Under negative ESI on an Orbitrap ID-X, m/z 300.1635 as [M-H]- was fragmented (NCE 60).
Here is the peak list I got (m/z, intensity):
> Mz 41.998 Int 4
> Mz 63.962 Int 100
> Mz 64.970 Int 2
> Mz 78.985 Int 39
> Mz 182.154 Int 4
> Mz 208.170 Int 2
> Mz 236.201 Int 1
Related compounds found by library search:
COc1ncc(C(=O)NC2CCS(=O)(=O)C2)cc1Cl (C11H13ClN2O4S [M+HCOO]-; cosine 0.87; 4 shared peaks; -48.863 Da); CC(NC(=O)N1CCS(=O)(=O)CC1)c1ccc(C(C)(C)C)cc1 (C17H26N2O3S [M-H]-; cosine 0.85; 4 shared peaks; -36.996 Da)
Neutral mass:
301.1712
Formula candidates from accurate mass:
C15H27NO3S (-1.3 ppm), C16H20FN5 (+1.7 ppm), C15H25ClFN3 (-4.4 ppm); 6 CHNOPSFCl formulas within 5 ppm
Which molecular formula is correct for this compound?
C15H27NO3S
Fingerprint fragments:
41.998 = cyanate
Structure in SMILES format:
CCCCC1CCC(C(=O)NC2CCS(=O)(=O)C2)CC1
